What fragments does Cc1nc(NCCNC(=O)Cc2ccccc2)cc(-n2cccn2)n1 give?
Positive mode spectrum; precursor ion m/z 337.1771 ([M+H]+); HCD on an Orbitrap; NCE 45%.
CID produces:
large, >30%: 91.054, 162.091, 176.093, 202.109
medium, 5-30%: 44.050, 219.135, 319.167
small, <5%: 69.045, 110.071, 133.065, 276.125, 337.177
